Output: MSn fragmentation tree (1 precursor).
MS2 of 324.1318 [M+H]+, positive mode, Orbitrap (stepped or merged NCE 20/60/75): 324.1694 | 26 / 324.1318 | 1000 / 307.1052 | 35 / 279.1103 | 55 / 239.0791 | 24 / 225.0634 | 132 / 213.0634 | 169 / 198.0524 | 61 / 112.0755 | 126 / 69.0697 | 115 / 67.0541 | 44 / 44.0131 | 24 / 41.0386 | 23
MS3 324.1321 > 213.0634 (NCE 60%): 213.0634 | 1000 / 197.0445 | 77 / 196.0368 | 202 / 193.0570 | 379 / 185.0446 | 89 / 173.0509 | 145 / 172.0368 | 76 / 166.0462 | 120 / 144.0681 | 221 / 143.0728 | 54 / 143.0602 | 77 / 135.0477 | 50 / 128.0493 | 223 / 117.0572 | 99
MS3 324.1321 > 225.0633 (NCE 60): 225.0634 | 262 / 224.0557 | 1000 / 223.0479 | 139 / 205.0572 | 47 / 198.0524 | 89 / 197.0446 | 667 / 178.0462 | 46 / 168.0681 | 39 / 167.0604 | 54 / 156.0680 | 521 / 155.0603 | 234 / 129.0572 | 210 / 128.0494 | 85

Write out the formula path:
C16H17F3N3O+ -(C6H9NO)-> C10H8F3N2+
C16H17F3N3O+ -(C5H9NO)-> C11H8F3N2+
formula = C16H16F3N3O
smiles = NC(=O)C1CCN(c2ccnc3cc(C(F)(F)F)ccc23)CC1
